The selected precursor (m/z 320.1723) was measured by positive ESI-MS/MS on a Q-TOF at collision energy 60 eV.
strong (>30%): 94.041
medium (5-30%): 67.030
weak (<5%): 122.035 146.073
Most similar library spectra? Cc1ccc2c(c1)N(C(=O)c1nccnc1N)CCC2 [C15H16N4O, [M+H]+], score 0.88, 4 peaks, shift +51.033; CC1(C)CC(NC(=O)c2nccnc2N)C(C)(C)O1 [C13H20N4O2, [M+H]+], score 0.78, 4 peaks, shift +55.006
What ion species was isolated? [M+H]+
Neutral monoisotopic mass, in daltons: 319.1644
Formulas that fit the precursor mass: C15H21N5O3 (+1.8 ppm), C13H23F2N5S (+2.5 ppm), C11H25F3N3O2P (+4.3 ppm), C13H20F3N5O (+9.5 ppm); 20 CHNOPSFCl formulas within 10 ppm
What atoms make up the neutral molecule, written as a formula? C15H21N5O3
Fragment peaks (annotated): 94.041 C4H4N3+
Which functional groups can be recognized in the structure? carboxylic acid; amide; tertiary amine
Suggested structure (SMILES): Nc1nccnc1C(=O)NC1CC(N(CC(=O)O)CC2CC2)C1
Identity: 2-{[3-(3-aminopyrazine-2-amido)cyclobutyl](cyclopropylmethyl)amino}acetic acid
